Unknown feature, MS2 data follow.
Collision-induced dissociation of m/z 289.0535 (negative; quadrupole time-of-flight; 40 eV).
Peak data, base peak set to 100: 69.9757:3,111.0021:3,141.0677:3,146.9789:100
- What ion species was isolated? [M-H]-
- Exact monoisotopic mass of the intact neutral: 290.0604
- What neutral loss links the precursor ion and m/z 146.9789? C6H10N2O2
- what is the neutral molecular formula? C10H15ClN4O2S
- How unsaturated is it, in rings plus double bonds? 5
- Assigned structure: Cc1nsc(NC(=O)NCC(C)(C)C(N)=O)c1Cl
